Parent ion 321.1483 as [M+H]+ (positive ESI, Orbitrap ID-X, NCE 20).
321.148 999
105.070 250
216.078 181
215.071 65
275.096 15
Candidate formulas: C21H20O3 (-0.7 ppm), C8H23Cl2FN8 (+1.1 ppm), C13H22ClFN4O2 (-1.6 ppm), C16H23F3OS (-3.6 ppm), C9H23F2N4O4P (-4.6 ppm); 22 CHNOPSFCl formulas within 5 ppm. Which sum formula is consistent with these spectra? C21H20O3. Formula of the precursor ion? C21H21O3+. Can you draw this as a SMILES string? Cc1cc(OCc2cccc(C)c2)c2c3c(c(=O)oc2c1)CCC3.
